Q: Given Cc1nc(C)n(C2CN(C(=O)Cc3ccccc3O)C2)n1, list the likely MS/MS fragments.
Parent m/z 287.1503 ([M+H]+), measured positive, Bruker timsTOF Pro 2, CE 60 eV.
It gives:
m_z <- c(77.039, 79.055, 98.072, 107.050, 124.087)
intensity <- c(40.5, 22.5, 100.0, 77.8, 3.5)
ion <- c("C6H5+", "C6H7+", "C4H8N3+", "C7H7O+", "C6H10N3+")
Ion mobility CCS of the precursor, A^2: 164.3
